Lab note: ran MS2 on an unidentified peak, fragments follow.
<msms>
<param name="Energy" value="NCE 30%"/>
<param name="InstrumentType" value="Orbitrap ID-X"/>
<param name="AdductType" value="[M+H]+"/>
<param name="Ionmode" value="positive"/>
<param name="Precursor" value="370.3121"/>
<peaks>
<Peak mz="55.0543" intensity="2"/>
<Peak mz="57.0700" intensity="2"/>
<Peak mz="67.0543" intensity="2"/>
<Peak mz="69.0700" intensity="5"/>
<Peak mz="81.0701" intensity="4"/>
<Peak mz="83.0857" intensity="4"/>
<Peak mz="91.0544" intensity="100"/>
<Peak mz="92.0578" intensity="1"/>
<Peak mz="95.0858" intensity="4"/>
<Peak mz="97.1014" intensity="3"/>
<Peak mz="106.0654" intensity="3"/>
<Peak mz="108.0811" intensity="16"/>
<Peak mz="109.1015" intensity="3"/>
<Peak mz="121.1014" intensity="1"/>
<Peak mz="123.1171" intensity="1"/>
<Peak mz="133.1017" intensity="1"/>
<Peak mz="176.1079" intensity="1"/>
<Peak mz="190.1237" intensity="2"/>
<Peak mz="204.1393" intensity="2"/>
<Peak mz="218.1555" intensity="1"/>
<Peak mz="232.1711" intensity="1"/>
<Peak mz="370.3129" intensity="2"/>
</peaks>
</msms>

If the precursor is [M+H]+, then M = 370.3121 - 1.0073 = 369.3048 Da.
Mass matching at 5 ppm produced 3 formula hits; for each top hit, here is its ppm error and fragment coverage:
C22H40FNO2 +1.4 ppm, 31%
C25H39NO +4.5 ppm, 97%
C22H43NOS -4.6 ppm, 29%
Formula C25H39NO matches the most product ion signal (+4.5 ppm, 7 rings plus double bonds).
Explaining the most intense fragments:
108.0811 C7H10N+, loss of C18H30O
95.0858 C7H11+, loss of C18H29NO
91.0544 C7H7+, loss of C18H33NO; benzyl/tropylium
83.0857 C6H11+, loss of C19H29NO
81.0701 C6H9+, loss of C19H31NO
69.0700 C5H9+, loss of C20H31NO
Fragment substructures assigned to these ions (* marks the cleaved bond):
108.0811 *NCc1ccccc1
95.0858 *C=CCCCCC
91.0544 *Cc1ccccc1
69.0700 *CCCCC
State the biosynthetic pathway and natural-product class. Fatty acids; Fatty amides
Reported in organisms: Lepidium meyenii, Heliopsis helianthoides
Compound: N-Benzyl Linoleamide. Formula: C25H39NO. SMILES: C(=CCC=CCCCCCCCC(=O)NCc1ccccc1)CCCCC.
